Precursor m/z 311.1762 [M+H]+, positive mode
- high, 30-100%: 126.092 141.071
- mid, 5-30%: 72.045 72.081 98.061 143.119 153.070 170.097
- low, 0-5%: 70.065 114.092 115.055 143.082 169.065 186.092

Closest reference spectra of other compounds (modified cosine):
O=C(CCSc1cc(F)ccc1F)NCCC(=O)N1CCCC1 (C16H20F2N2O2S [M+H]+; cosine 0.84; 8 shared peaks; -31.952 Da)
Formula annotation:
C19H22N2O2
Which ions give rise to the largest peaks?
170.097 C12H12N+, 153.070 C12H9+, 143.119 C7H15N2O+, 141.071 C11H9+, 126.092 C7H12NO+, 98.061 C5H8NO+, 72.081 C4H10N+, 72.045 C3H6NO+
Compound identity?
2-(naphthalen-2-yl)-N-[3-oxo-3-(pyrrolidin-1-yl)propyl]acetamide
Give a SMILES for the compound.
C(=O)(CCNC(=O)Cc1ccc2ccccc2c1)N1CCCC1
MS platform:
Bruker timsTOF Pro 2
CE:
40 eV
Collision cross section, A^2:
182.0
